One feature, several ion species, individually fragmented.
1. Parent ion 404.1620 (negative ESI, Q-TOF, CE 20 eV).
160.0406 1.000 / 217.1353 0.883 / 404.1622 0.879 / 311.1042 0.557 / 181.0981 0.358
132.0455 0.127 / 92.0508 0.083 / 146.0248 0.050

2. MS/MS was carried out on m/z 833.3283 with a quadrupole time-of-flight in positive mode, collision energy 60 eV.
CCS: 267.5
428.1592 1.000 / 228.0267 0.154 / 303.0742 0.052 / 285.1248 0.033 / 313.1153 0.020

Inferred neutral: 405.1693 from 404.1620 as [M-H]-; 405.1695 from 833.3283 as [2M+Na]+
Q: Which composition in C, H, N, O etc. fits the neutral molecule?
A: C23H23N3O4
Q: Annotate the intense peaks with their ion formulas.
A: from the [M-H]- precursor, 311.1042 C17H15N2O4-; 217.1353 C13H17N2O-; 181.0981 C9H13N2O2-; 160.0406 C9H6NO2-; 132.0455 C8H6NO-
Q: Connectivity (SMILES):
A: CC(C)(C(=O)Nc1ccccc1)N(C(=O)CN1C(=O)c2ccccc2C1=O)C1CC1
